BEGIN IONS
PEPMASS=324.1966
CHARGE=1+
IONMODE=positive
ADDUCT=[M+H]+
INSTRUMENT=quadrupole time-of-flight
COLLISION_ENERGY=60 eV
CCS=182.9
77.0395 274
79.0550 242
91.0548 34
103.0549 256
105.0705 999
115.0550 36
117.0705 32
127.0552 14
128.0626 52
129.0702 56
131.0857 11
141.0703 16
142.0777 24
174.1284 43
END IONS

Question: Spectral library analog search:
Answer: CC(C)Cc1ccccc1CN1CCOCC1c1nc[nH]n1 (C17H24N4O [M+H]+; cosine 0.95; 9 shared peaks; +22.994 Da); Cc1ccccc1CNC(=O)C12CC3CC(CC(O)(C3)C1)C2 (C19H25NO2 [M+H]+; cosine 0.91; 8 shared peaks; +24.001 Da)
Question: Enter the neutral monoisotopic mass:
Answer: 323.1885
Question: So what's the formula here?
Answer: C21H25NO2
Question: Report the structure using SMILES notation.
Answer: CC(C(=O)N1CCC(c2ccccc2CO)CC1)c1ccccc1
